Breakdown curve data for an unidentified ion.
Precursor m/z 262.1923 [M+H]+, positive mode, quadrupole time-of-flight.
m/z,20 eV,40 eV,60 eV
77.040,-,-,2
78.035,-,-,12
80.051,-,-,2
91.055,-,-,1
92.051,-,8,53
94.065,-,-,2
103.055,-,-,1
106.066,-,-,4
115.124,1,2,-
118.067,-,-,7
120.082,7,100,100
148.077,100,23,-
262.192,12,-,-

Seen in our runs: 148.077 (C9H10NO+) tops the low-energy scan, 120.082 (C8H10N+) tops the high-energy scan.
{"formula": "C15H23N3O", "smiles": "CC1CN(C(=O)CCCc2ccccn2)CC(C)N1"}
